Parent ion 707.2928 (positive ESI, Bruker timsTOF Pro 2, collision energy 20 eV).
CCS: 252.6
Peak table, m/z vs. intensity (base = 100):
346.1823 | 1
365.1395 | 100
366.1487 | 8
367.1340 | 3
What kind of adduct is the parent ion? [2M+Na]+. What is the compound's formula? C18H22N4OS.
